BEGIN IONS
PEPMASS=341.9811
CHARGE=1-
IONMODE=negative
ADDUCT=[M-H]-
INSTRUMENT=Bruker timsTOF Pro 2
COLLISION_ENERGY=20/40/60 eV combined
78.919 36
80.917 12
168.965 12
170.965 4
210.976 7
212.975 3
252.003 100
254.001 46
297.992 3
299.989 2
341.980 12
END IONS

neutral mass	342.9878
fragments	297.992 C12H13BrNOS-, 252.003 C11H11BrNO-, 168.965 C7H6Br-, 78.919 Br-
formula	C13H14BrNO3S
rdbe	7
smiles	Cc1cc(Br)ccc1C(=O)NC1(C(=O)O)CCSC1
name	3-(4-bromo-2-methylbenzamido)thiolane-3-carboxylic acid
